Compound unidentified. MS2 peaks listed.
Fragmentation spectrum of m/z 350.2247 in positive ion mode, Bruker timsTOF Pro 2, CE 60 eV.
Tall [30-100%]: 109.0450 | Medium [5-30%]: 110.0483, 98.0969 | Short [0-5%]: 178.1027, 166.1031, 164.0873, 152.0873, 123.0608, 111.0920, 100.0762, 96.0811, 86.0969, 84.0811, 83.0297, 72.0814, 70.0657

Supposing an [M+H]+ ion, M works out to 350.2247 - 1.0073 = 349.2174 Da.
Mass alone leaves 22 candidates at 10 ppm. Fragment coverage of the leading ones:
C19H28FN3O2 +2.5 ppm, 94%
C12H25F2N9O +6.9 ppm, 91%
C24H28FN -9.0 ppm, 90%
Of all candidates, C19H28FN3O2 explains the product ions best (+2.5 ppm, RDBE 7).
The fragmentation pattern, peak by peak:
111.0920 C6H11N2+, loss of C13H18FNO2
109.0450 C7H6F+, loss of C12H23N3O2; fluorobenzyl
100.0762 C5H10NO+, loss of C14H19FN2O; methylene-morpholinium
98.0969 C6H12N+, loss of C13H17FN2O2
84.0811 C5H10N+, loss of C14H19FN2O2
Rough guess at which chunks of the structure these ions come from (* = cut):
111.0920 *CN1CCCN(*)CC1
109.0450 *Cc1ccccc1F
Our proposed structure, CC(C(=O)N1CCOCC1)N1CCCN(Cc2ccccc2F)CC1, matches the formula C19H28FN3O2.
